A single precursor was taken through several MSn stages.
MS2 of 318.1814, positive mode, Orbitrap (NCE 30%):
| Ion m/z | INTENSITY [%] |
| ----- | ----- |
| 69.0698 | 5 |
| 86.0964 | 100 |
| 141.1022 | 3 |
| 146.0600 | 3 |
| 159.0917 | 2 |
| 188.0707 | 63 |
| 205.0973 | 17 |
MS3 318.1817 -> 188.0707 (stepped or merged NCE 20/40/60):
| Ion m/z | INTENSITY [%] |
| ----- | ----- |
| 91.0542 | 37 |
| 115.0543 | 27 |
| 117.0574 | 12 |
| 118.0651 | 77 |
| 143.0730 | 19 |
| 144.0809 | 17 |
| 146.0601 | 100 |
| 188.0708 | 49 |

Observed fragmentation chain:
C17H24N3O3+ -(C6H14N2O)-> C11H10NO2+
Precursor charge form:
[M+H]+
Elemental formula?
C17H23N3O3
Identity:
isoleucyltryptophan
Enter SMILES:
CCC(C)C(N)C(=O)NC(Cc1c[nH]c2ccccc12)C(=O)O
